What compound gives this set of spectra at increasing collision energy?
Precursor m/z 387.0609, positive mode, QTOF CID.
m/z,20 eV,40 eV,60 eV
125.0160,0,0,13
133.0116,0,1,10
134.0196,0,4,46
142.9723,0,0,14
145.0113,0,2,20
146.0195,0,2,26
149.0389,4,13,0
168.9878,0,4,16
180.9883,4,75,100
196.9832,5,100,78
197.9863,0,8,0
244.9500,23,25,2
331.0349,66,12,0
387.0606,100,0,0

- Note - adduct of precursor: [M+H]+
- Annotate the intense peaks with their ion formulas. 331.0349 C13H16ClN2O2S2+, 244.9500 C9H6ClO2S2+, 168.9878 C8H6ClS+, 146.0195 C9H6S+, 145.0113 C9H5S+, 125.0160 C7H6Cl+
- Give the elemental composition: C16H19ClN2O3S2
- What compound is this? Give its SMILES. C1CN(C(=O)CC)CC1NS(=O)(=O)c1c(C)sc2ccc(Cl)cc12
